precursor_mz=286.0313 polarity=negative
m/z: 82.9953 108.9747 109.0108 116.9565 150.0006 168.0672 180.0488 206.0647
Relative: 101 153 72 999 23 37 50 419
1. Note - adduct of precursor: [M-H]-
2. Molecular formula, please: C12H14ClNO3S
3. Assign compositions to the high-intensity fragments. 206.0647 C11H12NOS-; 180.0488 C9H10NOS-; 168.0672 C8H10NO3-; 116.9565 C4H2ClS-; 108.9747 C5HOS-; 82.9953 C4H3S-
4. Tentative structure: CC1CCC(C(=O)O)N(C(=O)c2sccc2Cl)C1
5. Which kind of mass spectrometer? Bruker timsTOF Pro 2
6. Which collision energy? 40 eV
7. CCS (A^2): 162.9
